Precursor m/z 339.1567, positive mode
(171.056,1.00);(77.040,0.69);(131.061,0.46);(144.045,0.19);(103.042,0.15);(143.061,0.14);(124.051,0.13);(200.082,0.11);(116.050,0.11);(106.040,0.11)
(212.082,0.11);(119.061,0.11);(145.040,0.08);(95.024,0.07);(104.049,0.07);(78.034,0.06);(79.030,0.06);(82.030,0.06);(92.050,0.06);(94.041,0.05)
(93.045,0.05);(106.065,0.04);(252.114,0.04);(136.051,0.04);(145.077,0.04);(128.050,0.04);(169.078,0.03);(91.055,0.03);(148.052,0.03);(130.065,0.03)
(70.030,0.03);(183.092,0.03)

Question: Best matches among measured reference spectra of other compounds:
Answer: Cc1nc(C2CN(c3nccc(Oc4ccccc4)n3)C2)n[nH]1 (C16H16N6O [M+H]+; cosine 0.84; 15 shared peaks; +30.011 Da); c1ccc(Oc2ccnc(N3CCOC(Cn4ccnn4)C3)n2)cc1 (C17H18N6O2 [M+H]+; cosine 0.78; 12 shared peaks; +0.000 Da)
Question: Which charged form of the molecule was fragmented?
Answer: [M+H]+
Question: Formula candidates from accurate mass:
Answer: C17H18N6O2 (+0.9 ppm), C15H31O2PS2 (-2.6 ppm), C16H22F4O3 (-3.2 ppm), C15H28FO3PS (+4.0 ppm), C10H23N6O5P (+7.9 ppm); 54 CHNOPSFCl formulas within 10 ppm
Question: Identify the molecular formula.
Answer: C17H18N6O2
Question: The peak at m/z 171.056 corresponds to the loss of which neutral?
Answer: C7H12N4O
Question: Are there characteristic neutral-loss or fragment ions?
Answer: 77.040 = phenyl
Question: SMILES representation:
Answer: OC1(Cn2ccnn2)CCN(c2nccc(Oc3ccccc3)n2)C1
Question: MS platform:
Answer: Bruker timsTOF Pro 2
Question: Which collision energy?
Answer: 60 eV
Question: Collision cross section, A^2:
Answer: 177.4
